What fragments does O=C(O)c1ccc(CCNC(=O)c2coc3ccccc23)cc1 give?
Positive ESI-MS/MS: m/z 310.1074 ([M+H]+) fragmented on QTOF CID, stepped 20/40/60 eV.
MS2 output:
310.107	9 (C18H16NO4+)
292.097	19 (C18H14NO3+)
149.060	6 (C9H9O2+)
145.029	50 (C9H5O2+)
131.049	100 (C9H7O+)
105.070	20 (C8H9+)
103.054	32 (C8H7+)
89.039	11 (C7H5+)
79.054	11 (C6H7+)
77.038	21 (C6H5+)
